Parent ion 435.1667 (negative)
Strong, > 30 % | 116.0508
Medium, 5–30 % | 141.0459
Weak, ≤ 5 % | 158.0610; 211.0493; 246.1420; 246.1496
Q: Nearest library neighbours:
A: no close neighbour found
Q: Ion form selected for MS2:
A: [M-H]-
Q: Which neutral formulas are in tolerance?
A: C21H26F2N4O2S (-1.1 ppm), C12H26F2N6O9 (+2.4 ppm), C26H23F3N2O (-5.2 ppm); 198 CHNOPSFCl formulas within 10 ppm
Q: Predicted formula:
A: C21H26F2N4O2S
Q: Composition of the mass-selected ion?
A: C21H25F2N4O2S-
Q: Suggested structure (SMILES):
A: CN(CC(F)F)C1CCN(C(=O)C2CSCN2C(=O)c2c[nH]c3ccccc23)CC1
Q: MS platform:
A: Bruker timsTOF Pro 2
Q: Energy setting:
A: 60 eV
Q: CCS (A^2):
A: 196.8
